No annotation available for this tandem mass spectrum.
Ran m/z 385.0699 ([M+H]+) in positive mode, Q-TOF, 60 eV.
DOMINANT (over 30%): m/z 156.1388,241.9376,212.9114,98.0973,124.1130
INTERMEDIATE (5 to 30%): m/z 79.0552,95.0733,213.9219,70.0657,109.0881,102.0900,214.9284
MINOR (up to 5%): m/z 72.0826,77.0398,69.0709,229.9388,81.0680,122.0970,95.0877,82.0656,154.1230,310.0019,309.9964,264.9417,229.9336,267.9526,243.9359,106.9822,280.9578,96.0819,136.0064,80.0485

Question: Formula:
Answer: C15H21BrN4OS
Question: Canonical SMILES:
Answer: N(CC1CCN(CCOC)CC1)c1ncnc2cc(Br)sc12
